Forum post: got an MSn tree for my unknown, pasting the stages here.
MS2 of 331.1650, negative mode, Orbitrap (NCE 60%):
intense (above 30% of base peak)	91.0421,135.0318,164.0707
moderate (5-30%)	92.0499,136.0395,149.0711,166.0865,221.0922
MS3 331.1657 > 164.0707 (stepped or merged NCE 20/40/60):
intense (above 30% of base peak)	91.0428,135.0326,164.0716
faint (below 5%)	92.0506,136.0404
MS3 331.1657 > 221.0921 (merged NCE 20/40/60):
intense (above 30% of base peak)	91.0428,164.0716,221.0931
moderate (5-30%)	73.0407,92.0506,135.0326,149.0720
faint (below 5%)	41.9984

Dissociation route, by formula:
C18H23N2O4- -(C9H13NO2)-> C9H10NO2-
C18H23N2O4- -(C7H10O)-> C11H13N2O3-
adduct: [M-H]-
formula: C18H24N2O4
smiles: CCOC(=O)c1cccc(NC(=O)CNC(=O)C2CCCCC2)c1
